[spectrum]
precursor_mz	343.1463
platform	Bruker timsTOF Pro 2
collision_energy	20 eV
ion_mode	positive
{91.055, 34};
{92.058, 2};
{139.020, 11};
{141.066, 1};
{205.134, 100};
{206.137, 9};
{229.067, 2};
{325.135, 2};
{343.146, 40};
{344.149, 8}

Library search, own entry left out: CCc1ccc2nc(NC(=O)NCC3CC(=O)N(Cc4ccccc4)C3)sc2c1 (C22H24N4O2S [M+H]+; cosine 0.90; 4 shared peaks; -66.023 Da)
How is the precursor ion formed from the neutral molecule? [M+H]+
Uncharged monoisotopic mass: 342.1380
Write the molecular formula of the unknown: C19H19FN2O3
Fragmentation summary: 205.134 C12H17N2O+, 139.020 C7H4FO2+
Fragment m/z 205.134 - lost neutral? C7H3FO2
Give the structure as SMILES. O=C(NCC1CC(=O)N(Cc2ccccc2)C1)c1ccc(F)cc1O
